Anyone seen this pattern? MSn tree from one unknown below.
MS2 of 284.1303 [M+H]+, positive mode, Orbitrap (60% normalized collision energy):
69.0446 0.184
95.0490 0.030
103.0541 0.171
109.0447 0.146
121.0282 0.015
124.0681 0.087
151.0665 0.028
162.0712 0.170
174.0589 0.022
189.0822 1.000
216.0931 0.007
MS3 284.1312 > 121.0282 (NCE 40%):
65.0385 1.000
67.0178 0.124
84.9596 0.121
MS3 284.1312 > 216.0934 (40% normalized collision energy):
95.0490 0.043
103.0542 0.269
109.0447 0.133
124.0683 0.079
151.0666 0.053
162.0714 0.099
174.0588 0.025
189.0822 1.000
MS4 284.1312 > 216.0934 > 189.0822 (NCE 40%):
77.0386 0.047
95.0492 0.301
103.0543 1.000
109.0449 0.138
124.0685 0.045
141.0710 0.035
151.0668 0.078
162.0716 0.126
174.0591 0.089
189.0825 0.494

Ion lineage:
C15H15FN5+ -(C3H4N2)-> C12H11FN3+ -(CHN)-> C11H10FN2+
{"formula": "C15H14FN5", "smiles": "c1(Nc2cc(-n3ccnc3)ncn2)ccc(F)c(CC)c1"}
